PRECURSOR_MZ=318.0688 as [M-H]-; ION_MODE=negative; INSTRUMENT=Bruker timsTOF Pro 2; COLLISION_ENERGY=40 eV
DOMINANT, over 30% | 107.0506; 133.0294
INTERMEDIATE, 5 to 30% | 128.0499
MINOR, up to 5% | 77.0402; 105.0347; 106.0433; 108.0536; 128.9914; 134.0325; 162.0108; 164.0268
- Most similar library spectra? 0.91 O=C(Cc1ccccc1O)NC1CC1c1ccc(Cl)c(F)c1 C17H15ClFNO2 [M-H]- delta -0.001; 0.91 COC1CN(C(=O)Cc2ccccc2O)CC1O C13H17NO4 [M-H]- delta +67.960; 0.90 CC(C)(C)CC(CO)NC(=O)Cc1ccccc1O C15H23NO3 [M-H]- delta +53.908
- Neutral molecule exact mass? 319.0775
- Formula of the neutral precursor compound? C17H15ClFNO2
- Interpreted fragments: 164.0268 C9H7ClN-, 133.0294 C8H5O2-, 128.0499 C9H6N-, 107.0506 C7H7O-, 105.0347 C7H5O-
- What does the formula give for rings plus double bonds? 10
- Can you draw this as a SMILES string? O=C(Cc1ccccc1O)NC1CC1c1c(F)cccc1Cl
- Compound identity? N-[(1R,2S)-2-(2-chloro-6-fluorophenyl)cyclopropyl]-2-(2-hydroxyphenyl)acetamide
